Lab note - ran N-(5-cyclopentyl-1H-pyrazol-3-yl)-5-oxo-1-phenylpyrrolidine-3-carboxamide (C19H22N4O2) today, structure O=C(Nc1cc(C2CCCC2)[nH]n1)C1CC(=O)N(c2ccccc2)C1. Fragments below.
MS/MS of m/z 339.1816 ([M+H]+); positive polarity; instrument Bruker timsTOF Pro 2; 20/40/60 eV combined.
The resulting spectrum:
#1 77.039:0.03
#2 106.066:0.28
#3 120.056:0.03
#4 138.067:0.04
#5 152.119:0.08
#6 166.062:0.05
#7 188.071:0.02
#8 188.119:0.34
#9 206.130:0.21
#10 234.125:1.00
#11 339.182:0.16
Collision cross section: 189.6
